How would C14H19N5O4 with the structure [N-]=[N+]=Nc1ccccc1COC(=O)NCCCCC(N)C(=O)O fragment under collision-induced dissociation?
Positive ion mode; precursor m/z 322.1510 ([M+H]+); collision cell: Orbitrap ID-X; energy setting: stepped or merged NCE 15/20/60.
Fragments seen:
major [>30%]: m/z 95.049 [C6H7O+],104.050 [C7H6N+],106.065 [C7H8N+]
moderate [5-30%]: m/z 77.039 [C6H5+],84.081 [C5H10N+],94.065 [C6H8N+],105.045 [C6H5N2+],128.071 [C6H10NO2+]
